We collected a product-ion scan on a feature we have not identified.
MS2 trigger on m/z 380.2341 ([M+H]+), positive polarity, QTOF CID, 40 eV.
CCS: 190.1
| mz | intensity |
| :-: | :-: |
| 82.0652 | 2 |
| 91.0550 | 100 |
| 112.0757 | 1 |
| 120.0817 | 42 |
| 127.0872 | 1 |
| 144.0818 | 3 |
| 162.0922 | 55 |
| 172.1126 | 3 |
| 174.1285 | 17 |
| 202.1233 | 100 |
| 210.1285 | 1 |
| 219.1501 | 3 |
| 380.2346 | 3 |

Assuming [M+H]+, what neutral mass results? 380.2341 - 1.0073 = 379.2268 Da.
Exam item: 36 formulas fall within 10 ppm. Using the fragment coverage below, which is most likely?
C20H30FN3O3 -0.8 ppm, 100%
C23H29N3O2 +2.2 ppm, 100%
C16H26FN9O +6.3 ppm, 100%
C20H33N3O2S -6.7 ppm, 100%
Result: C23H29N3O2 (+2.2 ppm, RDBE 11). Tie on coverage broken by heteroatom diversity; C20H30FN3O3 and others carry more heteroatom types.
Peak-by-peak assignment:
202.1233 C13H16NO+, loss of C10H14N2O
174.1285 C12H16N+, loss of C11H14N2O2
162.0922 C10H12NO+, loss of C13H18N2O
120.0817 C8H10N+, loss of C15H20N2O2
91.0550 C7H7+, loss of C16H23N3O2; benzyl/tropylium
Give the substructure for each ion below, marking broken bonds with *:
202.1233 *C(=O)C1CCN(Cc2ccccc2)CC1
174.1285 *C1CCN(Cc2ccccc2)CC1
162.0922 *C(C)c1cccc(NC(C)=O)c1
91.0550 *Cc1ccccc1
The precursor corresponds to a C23H29N3O2 species with structure CC(=O)Nc1cccc(C(C)NC(=O)C2CCN(Cc3ccccc3)CC2)c1.
